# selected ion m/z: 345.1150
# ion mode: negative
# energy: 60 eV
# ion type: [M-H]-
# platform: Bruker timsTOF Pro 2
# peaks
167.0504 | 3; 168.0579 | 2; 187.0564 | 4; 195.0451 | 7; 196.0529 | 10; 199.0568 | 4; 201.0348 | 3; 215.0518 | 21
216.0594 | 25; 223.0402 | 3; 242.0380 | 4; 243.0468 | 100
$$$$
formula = C19H19FO5
smiles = COc1cc(-c2cc3c(cc2OC(C)(C)C(=O)O)OCC3)ccc1F
